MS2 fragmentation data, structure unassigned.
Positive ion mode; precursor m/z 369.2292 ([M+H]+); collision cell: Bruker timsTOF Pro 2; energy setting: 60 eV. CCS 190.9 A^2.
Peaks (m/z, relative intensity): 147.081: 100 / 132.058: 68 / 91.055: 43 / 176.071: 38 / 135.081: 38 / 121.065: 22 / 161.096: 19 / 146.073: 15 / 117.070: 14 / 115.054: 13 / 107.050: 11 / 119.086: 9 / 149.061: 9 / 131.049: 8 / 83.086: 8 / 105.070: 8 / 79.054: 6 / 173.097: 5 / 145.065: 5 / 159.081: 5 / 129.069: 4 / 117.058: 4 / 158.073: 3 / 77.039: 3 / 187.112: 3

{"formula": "C21H28N4O2", "smiles": "C1CCCC(C2Cc3ccc(OC)cc3CN2C(=O)CCn2cncn2)C1"}
